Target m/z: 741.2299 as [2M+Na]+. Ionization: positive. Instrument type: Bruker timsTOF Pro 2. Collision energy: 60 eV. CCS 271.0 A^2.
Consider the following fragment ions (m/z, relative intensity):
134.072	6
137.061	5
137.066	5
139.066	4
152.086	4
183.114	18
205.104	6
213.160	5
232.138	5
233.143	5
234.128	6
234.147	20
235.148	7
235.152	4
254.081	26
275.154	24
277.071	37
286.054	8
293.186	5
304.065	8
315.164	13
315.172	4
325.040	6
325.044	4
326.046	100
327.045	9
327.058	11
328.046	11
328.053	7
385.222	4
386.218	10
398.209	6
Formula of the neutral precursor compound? C19H21NO4S. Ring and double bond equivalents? 10. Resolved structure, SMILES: CC(C)(C)S(=O)Cc1cccc(NC(=O)c2ccc(C(=O)O)cc2)c1.
